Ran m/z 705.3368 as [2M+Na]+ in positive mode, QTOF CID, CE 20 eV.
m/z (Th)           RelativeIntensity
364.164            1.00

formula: C19H23N3O3
